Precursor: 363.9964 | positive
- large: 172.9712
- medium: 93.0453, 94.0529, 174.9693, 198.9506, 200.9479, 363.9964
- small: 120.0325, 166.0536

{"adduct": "[M+H]+", "formula": "C11H14BrN3O4S", "fragments": "198.9506 C6H4BrN2O+, 172.9712 C5H6BrN2+, 94.0529 C5H6N2+, 93.0453 C5H5N2+", "groups": "sulfone, methoxy, urea, pyridine, aryl bromide", "smiles": "COC1CS(=O)(=O)CC1NC(=O)Nc1ccncc1Br", "instrument": "Bruker timsTOF Pro 2", "collision_energy": "20/40/60 eV combined", "ccs": "176.8"}
